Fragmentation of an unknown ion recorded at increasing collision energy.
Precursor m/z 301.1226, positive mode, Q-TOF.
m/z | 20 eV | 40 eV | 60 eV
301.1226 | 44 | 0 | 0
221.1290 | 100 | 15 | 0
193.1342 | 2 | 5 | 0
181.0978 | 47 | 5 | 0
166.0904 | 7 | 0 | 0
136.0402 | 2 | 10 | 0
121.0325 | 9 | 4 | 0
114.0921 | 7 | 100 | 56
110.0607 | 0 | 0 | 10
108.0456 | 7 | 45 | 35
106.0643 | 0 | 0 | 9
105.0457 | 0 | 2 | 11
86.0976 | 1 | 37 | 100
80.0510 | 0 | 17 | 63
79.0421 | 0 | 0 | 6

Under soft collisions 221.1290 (C12H17N2O2+) leads; under hard collisions 86.0976 (C5H12N+) leads.
{"adduct": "[M+H]+", "formula": "C13H20N2O4S", "smiles": "c1c(C2CC2)noc1C(=O)N(CC)C(C)CS(C)(=O)=O"}
